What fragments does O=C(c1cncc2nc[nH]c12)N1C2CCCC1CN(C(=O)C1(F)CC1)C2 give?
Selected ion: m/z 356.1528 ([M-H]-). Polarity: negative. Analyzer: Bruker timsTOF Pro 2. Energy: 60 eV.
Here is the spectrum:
strong (>30%): 116.025 117.033 118.040
medium (5-30%): 102.037 131.048 143.035 160.051 161.048 184.061 187.062 213.078 270.136
weak (<5%): 172.052 186.067 195.068 225.078 237.080
